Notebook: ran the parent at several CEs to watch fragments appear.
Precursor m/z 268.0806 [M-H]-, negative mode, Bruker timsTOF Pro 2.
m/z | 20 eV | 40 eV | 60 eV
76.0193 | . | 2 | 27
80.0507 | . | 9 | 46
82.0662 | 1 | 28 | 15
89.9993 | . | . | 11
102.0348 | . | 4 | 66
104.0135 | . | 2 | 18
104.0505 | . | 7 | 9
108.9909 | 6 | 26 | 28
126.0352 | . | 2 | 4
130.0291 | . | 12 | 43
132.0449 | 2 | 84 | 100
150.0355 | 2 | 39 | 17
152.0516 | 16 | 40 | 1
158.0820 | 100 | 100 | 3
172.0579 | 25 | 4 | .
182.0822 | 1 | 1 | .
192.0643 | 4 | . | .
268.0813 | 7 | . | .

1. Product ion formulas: 172.0579 C8H8F2NO-; 158.0820 C7H12NO3-; 108.9909 C3F3O-; 82.0662 C5H8N-; 80.0507 C5H6N-
2. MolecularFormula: C10H14F3NO4
3. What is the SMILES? COCC1(C(=O)O)CCCN1C(=O)CC(F)(F)F
4. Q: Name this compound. 2-(methoxymethyl)-1-(3,3,3-trifluoropropanoyl)pyrrolidine-2-carboxylic acid
